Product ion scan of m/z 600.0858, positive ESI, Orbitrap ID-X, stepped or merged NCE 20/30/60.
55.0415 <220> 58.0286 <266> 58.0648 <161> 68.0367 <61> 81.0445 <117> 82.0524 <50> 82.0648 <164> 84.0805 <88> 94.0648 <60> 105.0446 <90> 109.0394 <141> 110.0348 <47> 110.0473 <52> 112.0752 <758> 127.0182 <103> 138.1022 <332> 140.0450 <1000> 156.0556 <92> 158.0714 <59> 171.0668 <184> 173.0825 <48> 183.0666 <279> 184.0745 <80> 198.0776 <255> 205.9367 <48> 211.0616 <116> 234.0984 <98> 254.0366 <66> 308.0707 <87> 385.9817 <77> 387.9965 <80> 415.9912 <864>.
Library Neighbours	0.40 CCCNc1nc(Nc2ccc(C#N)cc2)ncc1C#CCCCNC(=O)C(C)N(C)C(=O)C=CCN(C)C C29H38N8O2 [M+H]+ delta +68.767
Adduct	[M]+
Formula	C24H24BrClN9O3+
Fragments	415.9912 C17H12BrClN5O+, 140.0450 C5H6N3O2+, 112.0752 C6H10NO+
Diagnostic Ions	58.0648 = dimethyliminium
Smiles	c1([N+](=O)[O-])ncn(C)c1C[N+](C)(C)CC=CC(=O)Nc1cc2c(Nc3ccc(Cl)c(Br)c3)ncnc2cn1
Name	Tarloxotinib
